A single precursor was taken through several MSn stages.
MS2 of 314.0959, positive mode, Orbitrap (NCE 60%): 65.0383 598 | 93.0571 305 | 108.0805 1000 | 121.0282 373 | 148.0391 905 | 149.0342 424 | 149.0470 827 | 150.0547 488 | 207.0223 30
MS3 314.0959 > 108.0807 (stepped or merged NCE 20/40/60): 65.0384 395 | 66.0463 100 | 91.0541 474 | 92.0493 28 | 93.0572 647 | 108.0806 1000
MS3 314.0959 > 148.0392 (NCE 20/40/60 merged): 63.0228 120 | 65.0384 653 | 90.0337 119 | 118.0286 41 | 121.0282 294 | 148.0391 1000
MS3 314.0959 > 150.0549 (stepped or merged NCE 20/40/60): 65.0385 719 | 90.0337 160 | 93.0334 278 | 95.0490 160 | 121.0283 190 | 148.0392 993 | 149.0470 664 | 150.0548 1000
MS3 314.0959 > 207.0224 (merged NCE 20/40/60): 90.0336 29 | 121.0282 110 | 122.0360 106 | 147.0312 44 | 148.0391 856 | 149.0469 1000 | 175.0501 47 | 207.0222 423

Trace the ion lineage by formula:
C16H16N3O2S+ -(C9H6N2O2S)-> C7H10N+
C16H16N3O2S+ -(C8H10N2S)-> C8H6NO2+
C16H16N3O2S+ -(C8H8N2S)-> C8H8NO2+
C16H16N3O2S+ -(C7H9N)-> C9H7N2O2S+
So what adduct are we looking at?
[M+H]+
Write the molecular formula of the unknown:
C16H15N3O2S
2D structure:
Cc1cccc(NC(=S)NN=Cc2ccc3c(c2)OCO3)c1
Which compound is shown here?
1,3-benzodioxole-5-carbaldehyde N-(3-methylphenyl)thiosemicarbazone
